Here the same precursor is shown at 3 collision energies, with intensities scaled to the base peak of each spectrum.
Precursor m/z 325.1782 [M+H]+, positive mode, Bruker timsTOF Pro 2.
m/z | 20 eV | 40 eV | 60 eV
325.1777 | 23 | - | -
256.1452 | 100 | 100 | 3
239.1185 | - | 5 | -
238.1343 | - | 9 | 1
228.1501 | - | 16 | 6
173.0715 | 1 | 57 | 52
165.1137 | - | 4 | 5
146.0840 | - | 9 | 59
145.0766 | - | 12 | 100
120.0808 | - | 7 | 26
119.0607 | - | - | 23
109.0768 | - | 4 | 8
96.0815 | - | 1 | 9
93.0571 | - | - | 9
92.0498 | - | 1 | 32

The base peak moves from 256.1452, C15H18N3O+, at the lowest energy to 145.0766, C9H9N2+, at the highest.
{"formula": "C17H20N6O", "smiles": "Cc1ccc2nc(CN3CCCCC3c3nnc[nH]3)cc(=O)n2c1"}
